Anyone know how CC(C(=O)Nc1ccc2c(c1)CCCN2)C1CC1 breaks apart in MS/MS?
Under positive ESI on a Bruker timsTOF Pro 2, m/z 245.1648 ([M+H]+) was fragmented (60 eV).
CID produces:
77.0384 (21) C6H5+
91.0540 (8) C7H7+
92.0495 (15) C6H6N+
93.0566 (9) C6H7N+
103.0547 (17) C8H7+
104.0499 (16) C7H6N+
105.0572 (26) C7H7N+
106.0649 (9) C7H8N+
117.0574 (10) C8H7N+
118.0652 (10) C8H8N+
119.0609 (13) C7H7N2+
120.0814 (23) C8H10N+
121.0776 (12) C7H9N2+
130.0654 (20) C9H8N+
131.0629 (32)
132.0684 (70) C8H8N2+
145.0766 (12) C9H9N2+
147.0922 (100) C9H11N2+
173.0718 (8) C10H9N2O+
CCS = 160.2
